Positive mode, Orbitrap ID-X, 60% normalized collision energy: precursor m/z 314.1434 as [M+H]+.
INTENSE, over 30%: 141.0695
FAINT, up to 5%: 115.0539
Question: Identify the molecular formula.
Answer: C16H19N5S
Question: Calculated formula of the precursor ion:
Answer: C16H20N5S+
Question: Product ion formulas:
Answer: 141.0695 C11H9+
Question: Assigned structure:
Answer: Cn1nnnc1SCCCNCc1cccc2ccccc12
Question: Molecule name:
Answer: 3-[(1-methyl-1H-tetrazol-5-yl)sulfanyl]-N-(naphthalen-1-ylmethyl)propan-1-amine
